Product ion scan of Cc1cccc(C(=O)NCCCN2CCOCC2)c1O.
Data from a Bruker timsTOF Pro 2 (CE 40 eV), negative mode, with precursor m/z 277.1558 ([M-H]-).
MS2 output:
mass=105.0343, height=2 "C7H5O-"
mass=106.0428, height=8 "C7H6O-"
mass=107.0507, height=100 "C7H7O-"
mass=132.0449, height=8 "C8H6NO-"
mass=150.0563, height=9 "C8H8NO2-"
mass=277.1564, height=28 "C15H21N2O3-"
Collision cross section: 170.0
